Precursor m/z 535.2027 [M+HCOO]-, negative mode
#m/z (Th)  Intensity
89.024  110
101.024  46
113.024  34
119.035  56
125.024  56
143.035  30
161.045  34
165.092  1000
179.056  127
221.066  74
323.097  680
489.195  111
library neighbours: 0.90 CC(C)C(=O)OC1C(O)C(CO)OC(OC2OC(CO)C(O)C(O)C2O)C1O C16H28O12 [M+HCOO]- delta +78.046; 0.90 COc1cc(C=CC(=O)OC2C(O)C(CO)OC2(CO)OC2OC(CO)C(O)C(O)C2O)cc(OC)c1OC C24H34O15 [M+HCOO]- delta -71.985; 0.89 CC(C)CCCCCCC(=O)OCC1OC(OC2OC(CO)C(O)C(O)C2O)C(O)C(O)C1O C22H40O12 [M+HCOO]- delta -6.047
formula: C22H34O12
neutral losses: CH2O2 (formic acid from the adduct) to 489.195
rdbe: 6
np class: Terpenoids / Monoterpenoids / Secoiridoid monoterpenoids
smiles: CC1=C(C(=O)OC2OC(COC3OC(CO)C(O)C(O)C3O)C(O)C(O)C2O)C(C)(C)CC=C1
name: jasminoside R
reported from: Gardenia jasminoides
instrument: Orbitrap ID-X
collision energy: NCE 20%
